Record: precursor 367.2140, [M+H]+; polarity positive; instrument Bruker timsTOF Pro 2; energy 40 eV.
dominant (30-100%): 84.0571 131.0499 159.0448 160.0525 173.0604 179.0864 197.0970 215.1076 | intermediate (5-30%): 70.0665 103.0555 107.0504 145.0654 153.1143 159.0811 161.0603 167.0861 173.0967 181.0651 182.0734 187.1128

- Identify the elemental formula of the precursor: C21H27N4O2+
- What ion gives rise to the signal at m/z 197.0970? C14H13O+
- Which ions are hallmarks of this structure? 70.0665 = pyrrolinium (proline/pyrrolidine immonium)
- Based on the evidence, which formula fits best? C21H26N4O2
- Equivalents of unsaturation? 11
- SMILES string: C(=O)(C1CC12CC(C)(C)Oc1ccccc12)N1CCCC1c1nncn1C
